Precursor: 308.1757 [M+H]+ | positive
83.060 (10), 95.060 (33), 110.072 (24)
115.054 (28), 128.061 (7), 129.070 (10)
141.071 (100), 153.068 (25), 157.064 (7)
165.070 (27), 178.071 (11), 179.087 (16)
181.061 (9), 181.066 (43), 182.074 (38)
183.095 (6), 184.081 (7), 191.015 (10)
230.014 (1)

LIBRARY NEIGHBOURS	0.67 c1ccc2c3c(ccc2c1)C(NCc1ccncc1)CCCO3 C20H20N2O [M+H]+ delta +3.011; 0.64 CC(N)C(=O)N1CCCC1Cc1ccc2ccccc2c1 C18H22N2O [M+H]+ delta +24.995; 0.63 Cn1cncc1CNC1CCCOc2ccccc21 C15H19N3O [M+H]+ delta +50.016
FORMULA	C19H21N3O
FRAGMENTS	181.066 C13H9O+; 141.071 C11H9+; 95.060 C5H7N2+
SMILES	c1ccc2c3c(ccc2c1)C(NCc1cnn(C)c1)CCCO3
INSTRUMENT	Bruker timsTOF Pro 2
COLLISION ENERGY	60 eV
CCS	164.5
